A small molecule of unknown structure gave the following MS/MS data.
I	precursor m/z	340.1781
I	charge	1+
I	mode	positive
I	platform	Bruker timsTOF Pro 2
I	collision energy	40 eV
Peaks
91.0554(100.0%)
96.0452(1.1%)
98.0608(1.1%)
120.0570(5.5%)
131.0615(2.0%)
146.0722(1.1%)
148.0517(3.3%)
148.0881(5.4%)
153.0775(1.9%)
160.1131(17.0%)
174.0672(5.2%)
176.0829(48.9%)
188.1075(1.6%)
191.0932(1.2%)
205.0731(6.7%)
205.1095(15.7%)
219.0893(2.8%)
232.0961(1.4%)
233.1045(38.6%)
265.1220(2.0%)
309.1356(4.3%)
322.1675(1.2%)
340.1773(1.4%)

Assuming [M+H]+, subtracting the adduct gives 340.1781 - 1.0073 = 339.1708 Da for the neutral.
Of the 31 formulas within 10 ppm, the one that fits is C18H21N5O2 (+3.8 ppm, RDBE 11).
Proposed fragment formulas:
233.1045 C11H13N4O2+, loss of C7H9N
205.1095 C10H13N4O+, loss of C8H9NO
205.0731 C9H9N4O2+, loss of C9H13N
176.0829 C9H10N3O+, loss of C9H12N2O
160.1131 C11H14N+, loss of C7H8N4O2
120.0570 C6H6N3+, loss of C12H16N2O2
91.0554 C7H7+, loss of C11H15N5O2; benzyl/tropylium
The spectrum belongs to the C18H21N5O2 compound CNC(=O)c1ccc(NC2CCCN(Cc3ccccc3)C2=O)nn1.
